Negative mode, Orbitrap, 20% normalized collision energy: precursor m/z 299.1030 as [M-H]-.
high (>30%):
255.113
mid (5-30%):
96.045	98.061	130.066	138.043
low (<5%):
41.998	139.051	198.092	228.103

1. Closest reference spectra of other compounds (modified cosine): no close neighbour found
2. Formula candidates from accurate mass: C12H20F3O3P (+0.2 ppm), C14H18F2N2OS (-1.7 ppm), C16H16N2O4 (-2.4 ppm); 20 CHNOPSFCl formulas within 5 ppm
3. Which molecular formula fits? C16H16N2O4
4. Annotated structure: Cc1noc(C)c1C(=O)NC1(C(=O)O)CCc2ccccc21
